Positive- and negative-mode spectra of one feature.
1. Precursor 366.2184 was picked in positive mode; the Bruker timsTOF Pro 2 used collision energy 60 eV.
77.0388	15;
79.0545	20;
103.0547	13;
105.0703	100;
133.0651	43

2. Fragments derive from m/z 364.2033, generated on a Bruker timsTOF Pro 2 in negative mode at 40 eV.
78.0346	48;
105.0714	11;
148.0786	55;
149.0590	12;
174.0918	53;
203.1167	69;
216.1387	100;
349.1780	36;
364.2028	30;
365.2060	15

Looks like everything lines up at 365.2111 from 366.2184 as [M+H]+; 365.2106 from 364.2033 as [M-H]- neutral.
formula	C22H27N3O2
fragments	from the [M+H]+ precursor, 133.0651 C9H9O+, 105.0703 C8H9+, 103.0547 C8H7+, 79.0545 C6H7+, 77.0388 C6H5+
smiles	N1(C(=O)c2cc(C)cc(C)c2)CCCC(C(=O)NC(C)c2ccncc2)C1
